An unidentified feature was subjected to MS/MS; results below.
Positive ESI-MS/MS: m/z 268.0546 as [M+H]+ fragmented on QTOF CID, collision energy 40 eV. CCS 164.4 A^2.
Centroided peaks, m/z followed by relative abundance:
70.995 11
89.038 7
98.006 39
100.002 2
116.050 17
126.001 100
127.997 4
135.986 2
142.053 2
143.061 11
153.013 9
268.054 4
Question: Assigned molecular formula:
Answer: C14H9N3OS
Question: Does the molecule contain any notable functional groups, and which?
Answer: nitrile, benzene ring, thiophene, pyrimidine
Question: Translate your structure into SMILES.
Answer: Cc1cc(C#N)ccc1Oc1ncnc2ccsc12
